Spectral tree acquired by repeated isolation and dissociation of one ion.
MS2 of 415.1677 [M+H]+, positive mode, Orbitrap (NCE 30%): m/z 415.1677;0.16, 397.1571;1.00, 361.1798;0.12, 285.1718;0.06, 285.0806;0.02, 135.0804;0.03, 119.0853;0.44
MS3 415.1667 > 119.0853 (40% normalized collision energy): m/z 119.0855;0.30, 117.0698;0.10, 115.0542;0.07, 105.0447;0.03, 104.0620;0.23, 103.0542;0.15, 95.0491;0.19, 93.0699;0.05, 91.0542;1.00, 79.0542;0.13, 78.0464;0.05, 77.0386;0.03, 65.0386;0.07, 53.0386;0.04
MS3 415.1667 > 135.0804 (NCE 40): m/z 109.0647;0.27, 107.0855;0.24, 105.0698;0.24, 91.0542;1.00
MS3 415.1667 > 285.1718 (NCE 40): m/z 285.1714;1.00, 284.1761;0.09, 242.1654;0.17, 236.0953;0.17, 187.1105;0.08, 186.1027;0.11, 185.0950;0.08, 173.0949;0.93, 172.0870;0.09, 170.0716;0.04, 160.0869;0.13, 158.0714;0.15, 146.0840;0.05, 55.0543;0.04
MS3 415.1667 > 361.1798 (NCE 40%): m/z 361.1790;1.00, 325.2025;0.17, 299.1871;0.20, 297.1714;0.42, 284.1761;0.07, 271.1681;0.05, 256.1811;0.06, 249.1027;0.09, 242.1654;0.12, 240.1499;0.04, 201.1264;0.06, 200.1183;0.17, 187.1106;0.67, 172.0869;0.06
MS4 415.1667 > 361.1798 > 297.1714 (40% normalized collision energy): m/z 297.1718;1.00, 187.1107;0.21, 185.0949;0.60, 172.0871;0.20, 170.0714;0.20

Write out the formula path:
C19H29Cl2N4O2+ -(C3H8Cl2O)-> C16H21N4O+
C19H29Cl2N4O2+ -(ClH3O)-> C19H26ClN4O+ -(C2H5Cl)-> C17H21N4O+
Q: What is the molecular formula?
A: C19H28Cl2N4O2
Q: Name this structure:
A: Tinostamustine
Q: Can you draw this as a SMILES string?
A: ONC(=O)CCCCCCc1nc2cc(N(CCCl)CCCl)ccc2n1C
